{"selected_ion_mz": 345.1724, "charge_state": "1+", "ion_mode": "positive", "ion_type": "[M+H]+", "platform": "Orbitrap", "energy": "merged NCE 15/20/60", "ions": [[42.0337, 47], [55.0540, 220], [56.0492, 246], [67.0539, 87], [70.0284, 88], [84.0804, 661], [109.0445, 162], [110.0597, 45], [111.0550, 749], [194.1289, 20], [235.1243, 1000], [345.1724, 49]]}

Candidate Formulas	C18H21FN4O2 (+0.8 ppm), C15H30F2O2S2 (-1.2 ppm), C14H26F2O7 (+1.3 ppm); 24 CHNOPSFCl formulas within 5 ppm
Formula	C18H21FN4O2
Diagnostic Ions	109.0445 = fluorobenzyl; 84.0804 = tetrahydropyridinium (piperidine type)
Rdbe	10
Smiles	Cc1nccc(OC2CCN(C(=O)NCc3ccc(F)cc3)CC2)n1
